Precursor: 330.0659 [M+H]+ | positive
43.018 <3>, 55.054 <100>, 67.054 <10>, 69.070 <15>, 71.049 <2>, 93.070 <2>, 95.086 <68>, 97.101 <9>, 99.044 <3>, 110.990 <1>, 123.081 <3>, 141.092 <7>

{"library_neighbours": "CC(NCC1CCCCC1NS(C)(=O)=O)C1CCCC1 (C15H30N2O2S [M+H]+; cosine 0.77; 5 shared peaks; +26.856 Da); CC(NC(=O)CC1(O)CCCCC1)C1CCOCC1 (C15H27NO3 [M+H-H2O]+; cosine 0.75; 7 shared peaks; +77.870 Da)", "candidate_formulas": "C15H17Cl2NO3 (+0.2 ppm), C13H19Cl2F2NS (+0.9 ppm), C9H14F3N5OS2 (-1.7 ppm), C14H9ClFN7 (-1.7 ppm), C11H18ClFNO5P (-2.7 ppm); 41 CHNOPSFCl formulas within 5 ppm", "formula": "C15H17Cl2NO3", "fragments": "141.092 C8H13O2+, 123.081 C8H11O+, 97.101 C7H13+, 95.086 C7H11+, 69.070 C5H9+, 67.054 C5H7+, 55.054 C4H7+, 43.018 C2H3O+", "smiles": "CC1CC(CC(C)C(=O)Nc2cc(Cl)ccc2Cl)C(=O)O1", "instrument": "Orbitrap ID-X", "collision_energy": "NCE 60"}
